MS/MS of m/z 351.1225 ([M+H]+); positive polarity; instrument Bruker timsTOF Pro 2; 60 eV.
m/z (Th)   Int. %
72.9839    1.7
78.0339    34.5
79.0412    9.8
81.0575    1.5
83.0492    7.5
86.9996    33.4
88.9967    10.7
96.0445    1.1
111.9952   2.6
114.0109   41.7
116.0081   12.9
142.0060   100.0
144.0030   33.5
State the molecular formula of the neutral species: C16H19ClN4O3. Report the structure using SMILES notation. Cn1cc(Cl)cc1C(=O)NCC1CCOC1c1nc(C2CC2)no1.
